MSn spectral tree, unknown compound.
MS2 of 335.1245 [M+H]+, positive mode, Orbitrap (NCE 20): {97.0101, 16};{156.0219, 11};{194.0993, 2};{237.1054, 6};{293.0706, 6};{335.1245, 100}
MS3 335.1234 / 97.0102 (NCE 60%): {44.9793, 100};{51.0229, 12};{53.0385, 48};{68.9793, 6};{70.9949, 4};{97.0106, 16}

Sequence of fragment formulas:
C17H23N2OS2+, minus C12H18N2OS gives C5H5S+
Formula: C17H22N2OS2
Smiles: Cc1csc(C(=O)NCC2CCN(Cc3ccsc3)CC2)c1
